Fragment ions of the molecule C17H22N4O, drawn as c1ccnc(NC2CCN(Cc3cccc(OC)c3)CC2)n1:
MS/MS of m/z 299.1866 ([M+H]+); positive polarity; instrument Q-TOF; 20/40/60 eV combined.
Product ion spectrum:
299.187 (36, C17H23N4O+), 204.139 (54, C13H18NO+), 121.065 (100, C8H9O+), 106.042 (3, C5H4N3+), 91.054 (28, C7H7+), 78.046 (6, C6H6+), 77.039 (8, C6H5+)
CCS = 168.7
